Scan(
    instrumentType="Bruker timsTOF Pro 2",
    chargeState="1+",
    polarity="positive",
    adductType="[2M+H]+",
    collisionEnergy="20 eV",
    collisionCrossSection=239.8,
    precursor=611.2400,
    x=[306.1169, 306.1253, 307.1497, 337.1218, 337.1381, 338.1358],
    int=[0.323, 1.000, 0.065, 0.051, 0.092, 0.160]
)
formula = C15H16FN3O3
